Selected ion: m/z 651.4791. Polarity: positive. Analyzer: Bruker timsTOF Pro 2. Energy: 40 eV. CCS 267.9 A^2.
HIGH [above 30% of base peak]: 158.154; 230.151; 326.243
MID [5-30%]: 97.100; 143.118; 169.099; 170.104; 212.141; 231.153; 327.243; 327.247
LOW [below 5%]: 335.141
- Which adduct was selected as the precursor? [2M+H]+
- Which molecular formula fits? C17H31N3O3
- Proposed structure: CC(=O)N1CCC(NC(=O)NCCOC2CCCCC2C)CC1
- Any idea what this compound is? 1-(1-acetylpiperidin-4-yl)-3-{2-[(2-methylcyclohexyl)oxy]ethyl}urea
